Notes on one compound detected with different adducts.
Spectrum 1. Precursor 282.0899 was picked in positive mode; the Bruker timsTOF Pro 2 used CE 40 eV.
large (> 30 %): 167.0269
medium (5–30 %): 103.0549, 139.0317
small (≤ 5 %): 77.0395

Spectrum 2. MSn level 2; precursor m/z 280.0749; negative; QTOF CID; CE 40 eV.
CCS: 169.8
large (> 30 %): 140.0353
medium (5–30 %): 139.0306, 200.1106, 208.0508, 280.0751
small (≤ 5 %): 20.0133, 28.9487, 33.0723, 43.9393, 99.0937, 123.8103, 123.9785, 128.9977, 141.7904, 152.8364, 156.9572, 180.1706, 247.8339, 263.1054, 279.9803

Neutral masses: 281.0826 from 282.0899 as [M+H]+; 281.0822 from 280.0749 as [M-H]-.
1. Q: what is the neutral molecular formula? C14H16ClNO3
2. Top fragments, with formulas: from the [M+H]+ precursor, 167.0269 C9H8ClO+, 139.0317 C8H8Cl+, 103.0549 C8H7+
3. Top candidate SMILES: Cc1cc(Cl)c(C(=O)NC2CC(C(=O)O)C2)cc1C
